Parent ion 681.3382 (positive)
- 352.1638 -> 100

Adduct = [2M+Na]+
Formula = C18H23N3O3
Precursor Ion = C36H46N6NaO6+
Instrument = Bruker timsTOF Pro 2
Collision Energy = 20/40/60 eV combined
Ccs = 259.6
